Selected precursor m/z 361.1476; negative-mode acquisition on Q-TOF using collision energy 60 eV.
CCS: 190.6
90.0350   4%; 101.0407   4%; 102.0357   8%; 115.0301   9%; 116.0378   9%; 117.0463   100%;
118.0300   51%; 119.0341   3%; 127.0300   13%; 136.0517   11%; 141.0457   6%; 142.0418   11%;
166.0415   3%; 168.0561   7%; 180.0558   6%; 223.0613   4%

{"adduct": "[M-H]-", "formula": "C21H19FN4O", "fragments": "223.0613 C12H7N4O-; 180.0558 C11H6N3-; 136.0517 C6H6N3O-", "smiles": "Cc1nn(-c2ccc(C#N)cc2)c(NC(=O)CCc2cccc(F)c2)c1C"}
